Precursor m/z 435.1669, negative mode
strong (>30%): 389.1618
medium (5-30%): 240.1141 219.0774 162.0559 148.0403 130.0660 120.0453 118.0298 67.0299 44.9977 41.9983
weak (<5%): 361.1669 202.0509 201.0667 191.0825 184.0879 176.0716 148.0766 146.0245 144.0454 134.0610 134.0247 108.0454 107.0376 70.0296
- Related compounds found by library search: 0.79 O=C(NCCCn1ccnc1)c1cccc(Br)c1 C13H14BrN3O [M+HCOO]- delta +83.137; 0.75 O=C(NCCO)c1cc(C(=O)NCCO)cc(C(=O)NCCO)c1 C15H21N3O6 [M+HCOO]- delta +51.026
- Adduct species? [M+HCOO]-
- Suggest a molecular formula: C22H22N4O3
- Top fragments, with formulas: 389.1618 C22H21N4O3-, 162.0559 C9H8NO2-, 120.0453 C7H6NO-, 67.0299 C3H3N2-, 41.9983 CNO-
- Losses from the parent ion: CH2O2 (formic acid from the adduct) to 389.1618
- Does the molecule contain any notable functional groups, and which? amide; lactam; benzene ring; imidazole
- Elucidated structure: CC1Oc2ccccc2N(CC(=O)NCc2ccccc2Cn2ccnc2)C1=O
- Instrument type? Orbitrap ID-X, MSn scans merged into one pseudo-MS2
- Which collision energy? merged NCE 15/20/40/60
